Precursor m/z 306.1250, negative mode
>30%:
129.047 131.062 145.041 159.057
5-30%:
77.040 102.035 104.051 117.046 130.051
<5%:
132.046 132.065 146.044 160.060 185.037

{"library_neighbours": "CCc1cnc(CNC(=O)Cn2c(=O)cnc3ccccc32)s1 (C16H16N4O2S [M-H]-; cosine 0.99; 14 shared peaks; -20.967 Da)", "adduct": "[M-H]-", "candidate_formulas": "C18H17N3O2 (+0.7 ppm), C8H15F2N9O2 (+2.0 ppm), C16H22NO3P (-4.7 ppm); 30 CHNOPSFCl formulas within 10 ppm", "formula": "C18H17N3O2", "smiles": "Cc1cc(C)cc(NC(=O)Cn2c(=O)cnc3ccccc32)c1", "instrument": "Bruker timsTOF Pro 2", "collision_energy": "40 eV", "ccs": "178.0"}
